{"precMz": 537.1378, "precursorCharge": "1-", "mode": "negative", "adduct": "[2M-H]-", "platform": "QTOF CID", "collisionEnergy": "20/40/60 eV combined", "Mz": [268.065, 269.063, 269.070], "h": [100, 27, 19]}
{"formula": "C12H15NO4S", "rdbe": "6"}
